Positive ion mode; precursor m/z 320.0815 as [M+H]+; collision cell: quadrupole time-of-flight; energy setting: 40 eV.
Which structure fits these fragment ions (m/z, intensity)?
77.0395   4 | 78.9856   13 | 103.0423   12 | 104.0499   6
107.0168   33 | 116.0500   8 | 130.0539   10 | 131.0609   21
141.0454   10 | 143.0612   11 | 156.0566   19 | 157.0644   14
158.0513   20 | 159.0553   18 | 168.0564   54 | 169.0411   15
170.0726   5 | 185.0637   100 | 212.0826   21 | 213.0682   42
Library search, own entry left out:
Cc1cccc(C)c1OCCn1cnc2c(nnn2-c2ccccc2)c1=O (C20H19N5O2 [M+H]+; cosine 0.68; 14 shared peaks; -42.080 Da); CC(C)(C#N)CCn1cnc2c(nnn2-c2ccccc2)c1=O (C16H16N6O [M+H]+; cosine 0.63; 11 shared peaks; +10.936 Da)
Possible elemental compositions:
C13H13N5O3S (+1.0 ppm), C18H10FN3O2 (-4.6 ppm), C7H13ClF3N7O2 (-9.1 ppm); 67 CHNOPSFCl formulas within 10 ppm
Chemical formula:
C13H13N5O3S
What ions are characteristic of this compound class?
77.0395 = phenyl
Ring/double-bond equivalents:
10
Structure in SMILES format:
CS(=O)(=O)CCn1cnc2c(nnn2-c2ccccc2)c1=O
